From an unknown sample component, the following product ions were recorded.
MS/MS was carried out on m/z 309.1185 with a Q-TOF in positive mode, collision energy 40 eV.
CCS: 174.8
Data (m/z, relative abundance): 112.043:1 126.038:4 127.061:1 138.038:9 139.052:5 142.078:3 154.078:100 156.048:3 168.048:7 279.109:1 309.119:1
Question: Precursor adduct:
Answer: [M+H]+
Question: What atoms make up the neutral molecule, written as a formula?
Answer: C14H17FN4OS
Question: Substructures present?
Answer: aniline nitrogen, thiazole, pyrimidine, aryl fluoride
Question: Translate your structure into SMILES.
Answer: CCc1ncnc(NCCc2nc3c(s2)COCC3)c1F
